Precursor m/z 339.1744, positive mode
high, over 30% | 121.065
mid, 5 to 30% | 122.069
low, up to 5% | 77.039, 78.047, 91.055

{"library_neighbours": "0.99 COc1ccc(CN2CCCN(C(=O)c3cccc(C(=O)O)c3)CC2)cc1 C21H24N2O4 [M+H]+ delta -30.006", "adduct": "[M+H]+", "formula": "C17H26N2O3S", "smiles": "COc1ccc(CN2CCCN(S(=O)(=O)CC3CC3)CC2)cc1", "name": "1-cyclopropylmethanesulfonyl-4-[(4-methoxyphenyl)methyl]-1,4-diazepane", "instrument": "Bruker timsTOF Pro 2", "collision_energy": "40 eV", "ccs": "179.1"}
